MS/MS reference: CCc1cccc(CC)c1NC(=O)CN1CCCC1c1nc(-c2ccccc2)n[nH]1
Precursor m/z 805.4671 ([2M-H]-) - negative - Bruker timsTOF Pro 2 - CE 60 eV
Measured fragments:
| m/z | rel. int. |
|---|---|
| 402.2296 | 100 |
| 225.1155 | 30 |
| 205.1352 | 15 |
| 148.1123 | 11 |
| 253.1095 | 8 |
| 184.0873 | 3 |
| 144.0565 | 2 |
CCS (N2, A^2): 286.2
